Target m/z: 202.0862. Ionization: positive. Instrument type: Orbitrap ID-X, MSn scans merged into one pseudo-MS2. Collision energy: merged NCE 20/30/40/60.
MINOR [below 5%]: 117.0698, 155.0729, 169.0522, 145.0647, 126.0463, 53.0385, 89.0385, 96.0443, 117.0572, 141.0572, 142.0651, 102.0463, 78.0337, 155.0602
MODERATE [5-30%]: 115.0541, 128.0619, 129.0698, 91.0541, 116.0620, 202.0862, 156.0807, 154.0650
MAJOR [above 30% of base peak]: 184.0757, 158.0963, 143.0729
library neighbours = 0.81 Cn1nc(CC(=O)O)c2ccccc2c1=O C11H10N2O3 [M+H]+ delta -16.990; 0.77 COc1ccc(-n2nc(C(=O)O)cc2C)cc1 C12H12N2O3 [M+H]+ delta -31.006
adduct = [M+H]+
candidate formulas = C12H11NO2 (-0.3 ppm), C5H11N7S (-3.7 ppm), C7H12ClN5 (+4.0 ppm), C7H14F3NS (-4.9 ppm); 5 CHNOPSFCl formulas within 5 ppm
formula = C12H11NO2
smiles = Cn1ccc(C(=O)O)c1-c1ccccc1
